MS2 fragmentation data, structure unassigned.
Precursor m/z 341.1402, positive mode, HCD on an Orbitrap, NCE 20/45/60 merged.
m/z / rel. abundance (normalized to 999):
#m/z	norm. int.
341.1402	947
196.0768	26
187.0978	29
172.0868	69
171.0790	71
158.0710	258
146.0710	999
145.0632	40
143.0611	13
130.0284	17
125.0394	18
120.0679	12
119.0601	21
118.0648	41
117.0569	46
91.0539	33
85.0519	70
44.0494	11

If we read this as [M+H]+, the neutral should be 341.1402 - 1.0073 = 340.1329 Da.
Got 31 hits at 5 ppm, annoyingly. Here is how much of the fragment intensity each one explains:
C21H16N4O +1.5 ppm, 97%
C18H17FN4O2 -1.9 ppm, 100%
C11H14F2N10O +2.7 ppm, 99%
C13H20N6O3S +3.4 ppm, 98%
Assigning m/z 196.0768 as C10H11FNO2+ works for C18H17FN4O2; the same peak has no subformula in C11H14F2N10O.
Fragment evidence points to C18H17FN4O2; deviation -1.9 ppm, 12 rings plus double bonds.
Annotated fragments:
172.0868 C10H10N3+, loss of C8H8FNO2
171.0790 C10H9N3+, loss of C8H9FNO2
158.0710 C9H8N3+, loss of C9H10FNO2
146.0710 C8H8N3+, loss of C10H10FNO2
145.0632 C8H7N3+, loss of C10H11FNO2
118.0648 C8H8N+, loss of C10H10FN3O2
91.0539 C7H7+, loss of C11H11FN4O2
Structural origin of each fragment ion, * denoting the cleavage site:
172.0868 *CCn1cc(-c2ccncc2)cn1
171.0790 *CCn1cc(-c2ccncc2)cn1
158.0710 *Cn1cc(-c2ccncc2)cn1
146.0710 *n1cc(-c2ccncc2)cn1
Best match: C(Oc1ccc(F)cc1)C(=O)NCCn1cc(-c2ccncc2)cn1 [C18H17FN4O2]
